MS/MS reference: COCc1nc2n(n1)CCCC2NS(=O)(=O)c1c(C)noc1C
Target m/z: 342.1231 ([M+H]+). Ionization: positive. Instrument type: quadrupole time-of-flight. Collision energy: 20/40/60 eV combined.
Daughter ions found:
+++ (over 30%): 109.077,150.091,310.097 [C12H16N5O3S+],342.123 [C13H20N5O4S+]
++ (5 to 30%): 83.048,136.087 [C7H10N3+],149.083 [C7H9N4+],166.098 [C8H12N3O+]
Ion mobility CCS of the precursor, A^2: 175.3
